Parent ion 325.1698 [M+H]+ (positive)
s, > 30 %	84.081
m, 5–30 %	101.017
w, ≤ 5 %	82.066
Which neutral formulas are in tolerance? C15H24N4O2S (+1.6 ppm), C12H28N4O2S2 (-8.8 ppm), C15H29FO2S2 (+9.9 ppm); 33 CHNOPSFCl formulas within 10 ppm. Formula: C15H24N4O2S. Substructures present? amide, tertiary amine, pyrrolidine, thiazole. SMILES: CC(C)CC(NC(=O)C1CCCN1C)C(=O)Nc1nccs1. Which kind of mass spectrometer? Bruker timsTOF Pro 2. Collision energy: 40 eV. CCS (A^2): 183.3.
